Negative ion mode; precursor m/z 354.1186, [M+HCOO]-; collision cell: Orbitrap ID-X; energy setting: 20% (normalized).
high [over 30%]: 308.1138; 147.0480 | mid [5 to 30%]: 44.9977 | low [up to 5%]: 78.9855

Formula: C13H21F2NO3S
Precursor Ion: C14H22F2NO5S-
Fragments: 308.1138 C13H20F2NO3S-; 147.0480 C6H11O2S-; 78.9855 CH3O2S-
Neutral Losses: CH2O2 (formic acid from the adduct) to 308.1138
Rdbe: 3
Smiles: O=C(CS(=O)(=O)C1CCCC1)NC1CCC(F)(F)CC1
